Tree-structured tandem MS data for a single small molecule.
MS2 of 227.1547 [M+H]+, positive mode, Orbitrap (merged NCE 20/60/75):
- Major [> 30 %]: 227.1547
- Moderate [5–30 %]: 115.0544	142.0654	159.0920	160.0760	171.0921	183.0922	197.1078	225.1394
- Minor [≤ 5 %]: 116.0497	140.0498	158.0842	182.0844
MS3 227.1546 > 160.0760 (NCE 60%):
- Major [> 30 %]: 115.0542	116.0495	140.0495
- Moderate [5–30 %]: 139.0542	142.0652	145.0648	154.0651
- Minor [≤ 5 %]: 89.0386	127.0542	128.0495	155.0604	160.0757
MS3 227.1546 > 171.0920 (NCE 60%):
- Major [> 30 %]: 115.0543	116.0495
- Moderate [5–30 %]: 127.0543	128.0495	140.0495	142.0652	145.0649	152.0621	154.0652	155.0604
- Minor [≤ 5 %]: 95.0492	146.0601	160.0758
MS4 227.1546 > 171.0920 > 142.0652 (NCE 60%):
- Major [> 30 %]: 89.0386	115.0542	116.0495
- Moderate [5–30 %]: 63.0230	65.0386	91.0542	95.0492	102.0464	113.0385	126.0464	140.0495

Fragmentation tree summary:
C15H19N2+ -(C4H8)-> C11H11N2+ -(CH3N)-> C10H8N+
Formula: C15H18N2
Class: Quinolines and derivatives / Aminoquinolines and derivatives
Smiles: C1CCCCN1c1cc(C)c2ccccc2n1
